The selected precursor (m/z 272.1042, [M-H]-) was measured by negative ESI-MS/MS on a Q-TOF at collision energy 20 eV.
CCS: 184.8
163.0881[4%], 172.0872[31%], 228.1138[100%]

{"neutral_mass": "273.1113", "candidate_formulas": "C14H15N3O3 (+0.5 ppm), C9H16ClN7O (+3.6 ppm), C7H20FN5OS2 (+7.9 ppm), C8H17F2N3O5 (-7.9 ppm), C12H12FN7 (-8.6 ppm); 25 CHNOPSFCl formulas within 10 ppm", "formula": "C14H15N3O3", "precursor_ion": "C14H14N3O3-", "fragments": "228.1138 C13H14N3O-; 172.0872 C10H10N3-", "neutral_losses": "CO2 (carbon dioxide) to 228.1138", "smiles": "CCC(=O)Nc1cccc(-n2ncc(C(=O)O)c2C)c1", "name": "5-methyl-1-(3-propanamidophenyl)-1H-pyrazole-4-carboxylic acid"}
